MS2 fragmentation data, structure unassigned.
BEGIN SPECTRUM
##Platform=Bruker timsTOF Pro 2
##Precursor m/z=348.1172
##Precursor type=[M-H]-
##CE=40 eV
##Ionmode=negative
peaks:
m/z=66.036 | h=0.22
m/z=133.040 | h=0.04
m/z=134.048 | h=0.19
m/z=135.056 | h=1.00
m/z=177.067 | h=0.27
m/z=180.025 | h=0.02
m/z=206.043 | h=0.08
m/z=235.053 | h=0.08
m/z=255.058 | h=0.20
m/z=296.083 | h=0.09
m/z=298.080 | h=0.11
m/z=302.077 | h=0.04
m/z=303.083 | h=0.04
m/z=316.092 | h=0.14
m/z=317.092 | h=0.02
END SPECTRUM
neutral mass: 349.1238
precursor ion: C17H16F2N3O3-
fragments: 177.067 C9H9N2O2-, 135.056 C7H7N2O-, 134.048 C7H6N2O-
formula: C17H17F2N3O3
rdbe: 10
groups: amide; methoxy; benzene ring; pyrimidine; aryl fluoride
smiles: COCC(NC(=O)c1cc(=O)[nH]c(C2CC2)n1)c1ccc(F)c(F)c1
name: 2-cyclopropyl-N-[1-(3,4-difluorophenyl)-2-methoxyethyl]-6-oxo-1,6-dihydropyrimidine-4-carboxamide
